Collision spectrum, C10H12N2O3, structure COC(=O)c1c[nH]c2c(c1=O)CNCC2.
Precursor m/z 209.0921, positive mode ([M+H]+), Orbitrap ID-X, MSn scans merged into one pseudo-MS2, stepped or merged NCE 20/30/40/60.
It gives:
strong (>30%): 148.039 [C8H6NO2+] 166.050 [C8H8NO3+] 177.066 [C9H9N2O2+] 195.076 [C9H11N2O3+]
medium (5-30%): 65.038 92.049 [C6H6N+] 180.065 [C9H10NO3+] 209.092 [C10H13N2O3+]
